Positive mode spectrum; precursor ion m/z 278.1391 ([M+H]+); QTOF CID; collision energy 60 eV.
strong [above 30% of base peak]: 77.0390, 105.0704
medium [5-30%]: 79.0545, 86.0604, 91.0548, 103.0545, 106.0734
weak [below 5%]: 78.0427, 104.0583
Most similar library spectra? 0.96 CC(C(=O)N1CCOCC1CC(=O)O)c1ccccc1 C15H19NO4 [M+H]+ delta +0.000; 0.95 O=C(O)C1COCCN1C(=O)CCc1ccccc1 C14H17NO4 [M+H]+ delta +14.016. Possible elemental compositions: C15H19NO4 (+1.5 ppm), C8H16F5N5 (-2.8 ppm), C8H16FN7O3 (+7.1 ppm); 15 CHNOPSFCl formulas within 10 ppm. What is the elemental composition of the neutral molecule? C15H19NO4. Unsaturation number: 7. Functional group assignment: carboxylic acid, amide, benzene ring, morpholine. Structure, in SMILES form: CC(CC(=O)N1CCOCC1C(=O)O)c1ccccc1.
